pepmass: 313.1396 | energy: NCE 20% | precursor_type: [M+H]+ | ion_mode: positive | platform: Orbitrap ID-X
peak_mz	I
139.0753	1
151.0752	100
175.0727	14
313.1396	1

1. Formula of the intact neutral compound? C15H16N6O2
2. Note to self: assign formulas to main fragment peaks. 175.0727 C7H7N6+; 151.0752 C9H11O2+
3. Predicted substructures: methoxy, benzene ring, pyrimidine
4. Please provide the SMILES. COc1ccc(CNc2cc(-n3cncn3)ncn2)c(OC)c1
